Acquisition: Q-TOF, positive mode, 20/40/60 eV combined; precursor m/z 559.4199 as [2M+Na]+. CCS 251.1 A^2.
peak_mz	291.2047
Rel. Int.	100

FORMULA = C15H28N2O2
FRAGMENTS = 291.2047 C15H28N2NaO2+
RDBE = 3
